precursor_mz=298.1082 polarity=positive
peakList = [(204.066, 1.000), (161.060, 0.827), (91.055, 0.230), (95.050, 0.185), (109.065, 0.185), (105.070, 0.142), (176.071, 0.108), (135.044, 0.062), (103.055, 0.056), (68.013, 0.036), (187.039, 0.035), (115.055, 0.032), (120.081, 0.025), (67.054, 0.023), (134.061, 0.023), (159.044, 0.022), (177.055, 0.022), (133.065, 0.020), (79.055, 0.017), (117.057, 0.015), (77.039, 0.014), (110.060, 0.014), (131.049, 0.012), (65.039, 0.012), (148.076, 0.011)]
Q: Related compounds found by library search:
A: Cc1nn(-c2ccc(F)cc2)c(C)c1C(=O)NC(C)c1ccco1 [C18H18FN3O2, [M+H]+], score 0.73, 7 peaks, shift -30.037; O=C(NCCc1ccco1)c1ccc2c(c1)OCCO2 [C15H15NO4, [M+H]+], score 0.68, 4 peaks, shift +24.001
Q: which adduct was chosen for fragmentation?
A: [M+H]+
Q: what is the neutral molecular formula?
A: C17H15NO4
Q: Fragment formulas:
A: 204.066 C11H10NO3+, 176.071 C10H10NO2+, 161.060 C10H9O2+, 103.055 C8H7+, 95.050 C6H7O+
Q: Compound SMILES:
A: Cc1ccc2oc(C(=O)NC(C)c3ccco3)cc(=O)c2c1
Q: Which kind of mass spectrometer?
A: Bruker timsTOF Pro 2
Q: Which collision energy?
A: 40 eV
Q: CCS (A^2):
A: 173.0
